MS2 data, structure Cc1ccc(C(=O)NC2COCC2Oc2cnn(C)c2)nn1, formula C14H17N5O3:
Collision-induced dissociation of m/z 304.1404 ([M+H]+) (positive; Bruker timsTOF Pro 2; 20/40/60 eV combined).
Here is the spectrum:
304.1408, 100 [C14H18N5O3+]
167.0824, 86 [C8H11N2O2+]
286.1310, 35 [C14H16N5O2+]
121.0407, 32 [C6H5N2O+]
138.0675, 30 [C6H8N3O+]
176.0828, 29 [C9H10N3O+]
111.0560, 24 [C5H7N2O+]
137.0716, 19 [C7H9N2O+]
133.0768, 14 [C8H9N2+]
188.0825, 13 [C10H10N3O+]
93.0455, 12 [C5H5N2+]
120.0497, 11
162.0668, 11 [C8H8N3O+]
150.0677, 11 [C7H8N3O+]
206.0932, 10 [C10H12N3O2+]
121.0767, 9 [C7H9N2+]
192.0775, 9 [C9H10N3O2+]
139.0874, 8 [C7H11N2O+]
95.0609, 8 [C5H7N2+]
